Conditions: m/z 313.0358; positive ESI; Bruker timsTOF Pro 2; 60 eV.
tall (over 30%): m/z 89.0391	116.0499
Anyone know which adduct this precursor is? [M+H]+
Formula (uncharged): C14H8ClF3N2O
Which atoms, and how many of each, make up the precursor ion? C14H9ClF3N2O+
Annotate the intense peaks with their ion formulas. 116.0499 C8H6N+; 89.0391 C7H5+
Degree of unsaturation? 10
Top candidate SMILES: N#Cc1ccc(Cn2cc(C(F)(F)F)cc(Cl)c2=O)cc1
Compound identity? 4-{[3-chloro-2-oxo-5-(trifluoromethyl)-1,2-dihydropyridin-1-yl]methyl}benzonitrile
